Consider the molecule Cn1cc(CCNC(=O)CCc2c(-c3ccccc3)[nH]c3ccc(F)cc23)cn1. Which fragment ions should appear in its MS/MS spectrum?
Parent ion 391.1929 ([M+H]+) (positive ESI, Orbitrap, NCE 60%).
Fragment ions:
Peak: 109.0758 / 52; Peak: 126.1024 / 8; Peak: 177.0698 / 6; Peak: 196.0682 / 12; Peak: 197.0759 / 44; Peak: 204.0807 / 19; Peak: 222.0714 / 4; Peak: 223.0792 / 9; Peak: 224.0871 / 100
